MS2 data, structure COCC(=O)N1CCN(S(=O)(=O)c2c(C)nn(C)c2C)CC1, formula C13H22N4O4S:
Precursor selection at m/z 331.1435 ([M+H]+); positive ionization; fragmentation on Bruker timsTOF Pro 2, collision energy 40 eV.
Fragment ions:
m/z	abundance
83.0603	2
84.0683	3
97.0768	8
109.0768	17
123.0920	6
125.0717	16
173.0387	100
175.0360	5
Collision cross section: 171.4
